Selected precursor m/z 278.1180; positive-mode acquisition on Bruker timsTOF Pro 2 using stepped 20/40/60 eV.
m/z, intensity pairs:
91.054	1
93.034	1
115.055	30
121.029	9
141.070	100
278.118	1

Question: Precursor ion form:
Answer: [M+H]+
Question: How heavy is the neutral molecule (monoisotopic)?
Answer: 277.1103
Question: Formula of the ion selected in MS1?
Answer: C18H16NO2+
Question: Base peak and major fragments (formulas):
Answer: 141.070 C11H9+, 121.029 C7H5O2+
Question: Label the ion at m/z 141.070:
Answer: C11H9+
Question: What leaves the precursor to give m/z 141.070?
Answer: C7H7NO2
Question: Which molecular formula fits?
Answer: C18H15NO2
Question: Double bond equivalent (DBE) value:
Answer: 12
Question: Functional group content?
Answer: amide, phenol, benzene ring
Question: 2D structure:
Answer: O=C(NCc1ccc2ccccc2c1)c1cccc(O)c1
